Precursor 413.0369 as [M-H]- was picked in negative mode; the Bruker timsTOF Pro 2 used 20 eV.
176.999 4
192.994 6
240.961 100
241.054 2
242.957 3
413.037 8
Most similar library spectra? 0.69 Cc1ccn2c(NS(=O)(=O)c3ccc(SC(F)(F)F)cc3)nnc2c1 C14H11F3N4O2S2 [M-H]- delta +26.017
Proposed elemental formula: C16H13F3N4O2S2
Main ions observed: 240.961 C7H4F3O2S2-, 176.999 C7H4F3S-
Ring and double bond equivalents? 11
Substructures: sulfonamide; thioether; benzene ring; trifluoromethyl
Propose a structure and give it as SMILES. O=S(=O)(Nc1cn(Cc2ccccc2)nn1)c1ccc(SC(F)(F)F)cc1
